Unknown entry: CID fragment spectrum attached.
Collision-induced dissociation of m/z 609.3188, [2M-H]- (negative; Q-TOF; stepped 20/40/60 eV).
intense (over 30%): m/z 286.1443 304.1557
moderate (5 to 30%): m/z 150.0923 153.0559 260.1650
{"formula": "C17H23NO4", "smiles": "CCOCc1cccc(NC(=O)C2CCC(C(=O)O)CC2)c1"}
